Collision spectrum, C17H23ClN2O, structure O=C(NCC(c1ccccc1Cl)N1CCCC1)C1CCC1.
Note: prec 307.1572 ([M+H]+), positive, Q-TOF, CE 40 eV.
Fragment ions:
mass=72.081;height=7
mass=83.050;height=6
mass=118.066;height=14
mass=119.074;height=10
mass=154.043;height=100
